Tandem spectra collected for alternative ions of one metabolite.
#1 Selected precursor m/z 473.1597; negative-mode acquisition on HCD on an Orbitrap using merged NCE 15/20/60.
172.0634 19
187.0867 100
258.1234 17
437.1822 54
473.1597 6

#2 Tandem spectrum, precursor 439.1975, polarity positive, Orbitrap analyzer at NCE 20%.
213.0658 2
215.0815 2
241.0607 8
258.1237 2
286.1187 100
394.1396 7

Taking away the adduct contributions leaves 438.1903 from 473.1597 as [M+Cl]-, 438.1902 from 439.1975 as [M+H]+.
FORMULA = C23H26N4O5
FRAGMENTS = from the [M+Cl]- precursor, 437.1822 C23H25N4O5-
SMILES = CCNC(=O)CCc1nc2ccccc2n(CC(=O)Nc2cc(OC)cc(OC)c2)c1=O
NAME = 3-(4-{[(3,5-DIMETHOXYPHENYL)CARBAMOYL]METHYL}-3-OXO-3,4-DIHYDROQUINOXALIN-2-YL)-N-ETHYLPROPANAMIDE
